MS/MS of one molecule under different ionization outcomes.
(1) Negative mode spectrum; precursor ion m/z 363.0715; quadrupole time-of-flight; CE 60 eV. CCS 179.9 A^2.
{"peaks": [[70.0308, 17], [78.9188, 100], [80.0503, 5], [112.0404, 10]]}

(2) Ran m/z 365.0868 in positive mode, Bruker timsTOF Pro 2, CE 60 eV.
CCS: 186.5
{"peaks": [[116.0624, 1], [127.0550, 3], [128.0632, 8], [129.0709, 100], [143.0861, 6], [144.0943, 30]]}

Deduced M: 364.0788 from 363.0715 as [M-H]-, 364.0795 from 365.0868 as [M+H]+.
Formula: C17H21BrN2O2. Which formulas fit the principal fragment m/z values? from the [M-H]- precursor, 112.0404 C5H6NO2-; 80.0503 C5H6N-; 78.9188 Br-; 70.0308 C3H4NO-. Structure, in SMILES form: C1(C(=O)NC2c3cccc(Br)c3CC2(C)C)CCC(=O)NC1. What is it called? N-(4-bromo-2,2-dimethyl-2,3-dihydro-1H-inden-1-yl)-6-oxopiperidine-3-carboxamide.
